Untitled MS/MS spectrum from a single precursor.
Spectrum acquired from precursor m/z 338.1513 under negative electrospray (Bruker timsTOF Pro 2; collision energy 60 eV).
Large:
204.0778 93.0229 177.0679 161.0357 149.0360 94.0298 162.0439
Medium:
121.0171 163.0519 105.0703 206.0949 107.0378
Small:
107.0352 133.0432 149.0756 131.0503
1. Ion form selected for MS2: [M-H]-
2. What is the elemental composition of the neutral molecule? C19H21N3O3
3. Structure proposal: C(=O)(Cc1cccc(C)c1)N1CCN(C(=O)c2ccc(=O)[nH]c2)CC1
4. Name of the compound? 5-{4-[2-(3-methylphenyl)acetyl]piperazine-1-carbonyl}-1,2-dihydropyridin-2-one
